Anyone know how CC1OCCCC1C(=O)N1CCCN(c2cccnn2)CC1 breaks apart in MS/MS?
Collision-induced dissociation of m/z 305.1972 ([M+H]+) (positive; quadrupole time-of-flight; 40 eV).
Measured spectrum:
68.050 = 8
80.050 = 5
82.064 = 10
84.080 = 4
95.058 = 5
96.054 = 11
99.079 = 53
107.063 = 6
112.075 = 5
122.072 = 39
135.093 = 4
136.087 = 40
136.093 = 8
161.096 = 6
162.103 = 40
179.128 = 100
205.106 = 13
305.194 = 5
Ion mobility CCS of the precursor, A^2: 166.8
